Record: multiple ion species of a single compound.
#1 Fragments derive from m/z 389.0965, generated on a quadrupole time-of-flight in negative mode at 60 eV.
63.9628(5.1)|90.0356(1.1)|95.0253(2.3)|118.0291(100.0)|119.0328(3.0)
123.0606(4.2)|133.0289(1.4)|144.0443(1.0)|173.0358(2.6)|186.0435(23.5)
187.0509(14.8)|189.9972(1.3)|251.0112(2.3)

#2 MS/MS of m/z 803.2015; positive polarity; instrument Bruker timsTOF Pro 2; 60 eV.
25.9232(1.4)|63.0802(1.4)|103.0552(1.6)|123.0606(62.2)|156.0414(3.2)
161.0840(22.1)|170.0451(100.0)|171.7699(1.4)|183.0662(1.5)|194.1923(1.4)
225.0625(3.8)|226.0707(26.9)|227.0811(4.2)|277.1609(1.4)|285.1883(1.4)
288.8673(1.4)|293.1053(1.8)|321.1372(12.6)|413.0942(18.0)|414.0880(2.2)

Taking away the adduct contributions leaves 390.1038 from 389.0965 as [M-H]-; 390.1061 from 803.2015 as [2M+Na]+.
{"formula": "C19H19FN2O4S", "fragments": "from the [M-H]- precursor, 187.0509 C10H7N2O2-, 186.0435 C10H6N2O2-, 63.9628 O2S-", "smiles": "COc1ccc(-c2noc(C(C)S(=O)(=O)Cc3ccc(F)cc3C)n2)cc1", "name": "5-{1-[(4-fluoro-2-methylphenyl)methanesulfonyl]ethyl}-3-(4-methoxyphenyl)-1,2,4-oxadiazole"}
